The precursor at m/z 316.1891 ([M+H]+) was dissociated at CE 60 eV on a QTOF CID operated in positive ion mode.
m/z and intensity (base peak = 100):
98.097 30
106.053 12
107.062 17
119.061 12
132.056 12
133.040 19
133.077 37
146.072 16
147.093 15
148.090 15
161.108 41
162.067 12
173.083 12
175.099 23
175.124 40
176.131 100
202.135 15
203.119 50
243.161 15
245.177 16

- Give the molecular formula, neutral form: C15H21N7O
- What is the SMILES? CC1CCN(c2ccc(C(=O)NCCn3ncnn3)cn2)CC1
- What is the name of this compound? 6-(4-methylpiperidin-1-yl)-N-[2-(2H-1,2,3,4-tetrazol-2-yl)ethyl]pyridine-3-carboxamide
